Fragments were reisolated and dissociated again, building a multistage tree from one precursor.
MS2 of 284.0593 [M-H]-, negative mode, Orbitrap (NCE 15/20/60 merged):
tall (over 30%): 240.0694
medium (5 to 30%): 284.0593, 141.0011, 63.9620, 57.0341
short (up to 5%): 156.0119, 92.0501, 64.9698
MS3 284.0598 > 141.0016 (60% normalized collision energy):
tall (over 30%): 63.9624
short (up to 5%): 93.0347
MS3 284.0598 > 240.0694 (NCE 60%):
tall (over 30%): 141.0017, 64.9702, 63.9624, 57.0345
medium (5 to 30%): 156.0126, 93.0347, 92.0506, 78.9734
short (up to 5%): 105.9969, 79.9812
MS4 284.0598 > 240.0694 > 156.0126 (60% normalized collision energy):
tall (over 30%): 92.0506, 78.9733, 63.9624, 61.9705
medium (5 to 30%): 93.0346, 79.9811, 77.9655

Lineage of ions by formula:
C12H14NO5S- -(C6H9NO3)-> C6H5O2S-
C12H14NO5S- -(CO2)-> C11H14NO3S- -(C5H8O)-> C6H6NO2S-
1. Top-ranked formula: C12H15NO5S
2. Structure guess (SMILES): O=C(O)CC1COCCN1S(=O)(=O)c1ccccc1
